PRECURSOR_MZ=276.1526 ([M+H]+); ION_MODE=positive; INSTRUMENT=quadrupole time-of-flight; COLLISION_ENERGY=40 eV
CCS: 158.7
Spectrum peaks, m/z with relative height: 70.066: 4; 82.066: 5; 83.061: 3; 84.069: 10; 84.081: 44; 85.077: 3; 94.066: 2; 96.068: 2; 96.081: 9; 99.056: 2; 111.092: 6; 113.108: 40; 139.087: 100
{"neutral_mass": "275.1445", "precursor_ion": "C12H20F2N3O2+", "formula": "C12H19F2N3O2", "rdbe": "4", "smiles": "CC(F)(F)CCNC(=O)N1CCN(C2CC2)C(=O)C1"}
